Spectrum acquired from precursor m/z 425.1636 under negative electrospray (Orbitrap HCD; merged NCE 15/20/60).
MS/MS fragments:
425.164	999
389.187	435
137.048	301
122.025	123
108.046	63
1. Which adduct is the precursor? [M+Cl]-
2. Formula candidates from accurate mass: C24H26N2O3 (-0.4 ppm), C14H32FN2O7P (+2.8 ppm), C17H23FN8O2 (+3.6 ppm); 37 CHNOPSFCl formulas within 5 ppm
3. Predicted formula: C24H26N2O3
4. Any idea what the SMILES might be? Cc1ccc(COc2cn(CC(=O)NCCc3ccccc3)c(C)cc2=O)cc1
